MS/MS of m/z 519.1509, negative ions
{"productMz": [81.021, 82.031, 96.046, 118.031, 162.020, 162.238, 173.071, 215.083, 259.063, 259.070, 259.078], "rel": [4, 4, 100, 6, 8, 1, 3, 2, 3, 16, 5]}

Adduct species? [2M-H]-. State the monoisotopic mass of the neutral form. 260.0797. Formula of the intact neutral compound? C13H12N2O4. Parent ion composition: C26H23N4O8-. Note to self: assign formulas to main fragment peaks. 173.071 C10H9N2O-; 162.020 C8H4NO3-; 118.031 C7H4NO-; 96.046 C5H6NO-; 82.031 C4H4NO-. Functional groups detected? carboxylic acid, amide, benzene ring. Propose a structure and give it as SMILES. c1(NC(=O)Cc2cc(C)on2)cccc(C(=O)O)c1. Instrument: Bruker timsTOF Pro 2. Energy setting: 60 eV. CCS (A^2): 220.1.
